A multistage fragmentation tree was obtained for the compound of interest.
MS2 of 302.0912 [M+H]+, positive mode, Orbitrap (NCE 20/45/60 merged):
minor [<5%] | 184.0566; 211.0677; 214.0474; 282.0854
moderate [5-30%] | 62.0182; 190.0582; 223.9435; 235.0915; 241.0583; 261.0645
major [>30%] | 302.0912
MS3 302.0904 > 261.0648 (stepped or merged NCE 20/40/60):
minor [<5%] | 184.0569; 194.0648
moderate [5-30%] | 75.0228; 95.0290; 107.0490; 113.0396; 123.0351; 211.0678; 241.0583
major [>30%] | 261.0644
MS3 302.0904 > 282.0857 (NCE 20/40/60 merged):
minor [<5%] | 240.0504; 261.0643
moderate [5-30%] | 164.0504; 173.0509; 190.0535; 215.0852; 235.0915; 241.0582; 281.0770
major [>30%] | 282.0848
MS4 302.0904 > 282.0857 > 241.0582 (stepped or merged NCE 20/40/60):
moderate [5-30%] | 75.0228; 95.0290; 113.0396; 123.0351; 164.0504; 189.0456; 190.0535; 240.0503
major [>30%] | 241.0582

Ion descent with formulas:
C13H12F4N3O+ -(C2H3N)-> C11H9F4N2O+
C13H12F4N3O+ -(FH)-> C13H11F3N3O+ -(C2H3N)-> C11H8F3N2O+
Molecular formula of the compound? C13H11F4N3O. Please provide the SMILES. Cc1nc(Nc2ccc(OC(F)F)cc2)cc(C(F)F)n1.
